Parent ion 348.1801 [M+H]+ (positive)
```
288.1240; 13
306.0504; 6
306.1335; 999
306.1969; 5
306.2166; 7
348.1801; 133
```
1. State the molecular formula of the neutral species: C19H25NO5
2. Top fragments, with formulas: 306.1335 C16H20NO5+
3. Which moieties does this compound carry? ester; amide; benzene ring; furan
4. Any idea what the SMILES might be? CCN(CC)C(=O)COc1ccc2oc(C)c(C(=O)OC(C)C)c2c1
5. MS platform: Orbitrap ID-X
6. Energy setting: NCE 15%
